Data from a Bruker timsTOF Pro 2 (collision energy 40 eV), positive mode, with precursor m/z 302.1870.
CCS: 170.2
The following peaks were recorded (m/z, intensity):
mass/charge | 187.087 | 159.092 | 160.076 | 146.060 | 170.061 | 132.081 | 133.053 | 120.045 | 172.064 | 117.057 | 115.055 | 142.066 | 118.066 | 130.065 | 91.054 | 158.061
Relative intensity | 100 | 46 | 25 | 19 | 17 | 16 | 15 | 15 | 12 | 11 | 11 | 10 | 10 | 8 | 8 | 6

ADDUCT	[M+H]+
PRECURSOR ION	C17H24N3O2+
FORMULA	C17H23N3O2
RDBE	8
GROUPS	methoxy, secondary amine, benzene ring, pyrazole
SMILES	c1cccc(-n2nccc2CNCC2(CC)COC2)c1OC
